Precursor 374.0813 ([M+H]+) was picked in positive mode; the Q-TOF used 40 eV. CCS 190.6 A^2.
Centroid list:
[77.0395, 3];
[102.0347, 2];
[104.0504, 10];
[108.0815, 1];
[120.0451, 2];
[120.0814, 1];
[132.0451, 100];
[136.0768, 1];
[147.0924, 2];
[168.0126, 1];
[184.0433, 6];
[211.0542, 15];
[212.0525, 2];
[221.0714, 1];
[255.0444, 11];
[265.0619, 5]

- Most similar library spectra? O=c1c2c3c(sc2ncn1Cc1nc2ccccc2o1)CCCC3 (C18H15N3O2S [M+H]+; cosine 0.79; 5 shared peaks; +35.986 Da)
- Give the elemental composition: C17H15N3O5S
- Formula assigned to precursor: C17H16N3O5S+
- Structure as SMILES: CN(C)S(=O)(=O)c1ccc2c(c1)oc(=O)n2Cc1nc2ccccc2o1
